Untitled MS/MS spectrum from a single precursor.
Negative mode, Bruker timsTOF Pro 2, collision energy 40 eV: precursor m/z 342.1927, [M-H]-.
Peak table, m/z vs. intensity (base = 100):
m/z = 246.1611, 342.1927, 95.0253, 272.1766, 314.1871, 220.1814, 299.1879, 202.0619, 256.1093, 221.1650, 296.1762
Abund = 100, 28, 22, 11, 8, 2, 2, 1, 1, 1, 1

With [M-H]- as the ion type, we get M = 342.1927 + 1.0073 = 343.2000.
Of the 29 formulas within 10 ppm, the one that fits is C18H25N5O2 (-2.5 ppm, RDBE 9).
Interpretation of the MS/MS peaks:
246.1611 C14H20N3O-, loss of C4H4N2O
95.0253 C4H3N2O-, loss of C14H21N3O
Matched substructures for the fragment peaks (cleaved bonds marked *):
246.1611 *C(=O)Nc1cc(C2CCC(C(C)(C)C)CC2)n[nH]1
95.0253 *c1ccc(=O)[nH]n1
The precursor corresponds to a C18H25N5O2 species with structure CC(C)(C)C1CCC(c2cc(NC(=O)c3ccc(=O)[nH]n3)[nH]n2)CC1.
Closely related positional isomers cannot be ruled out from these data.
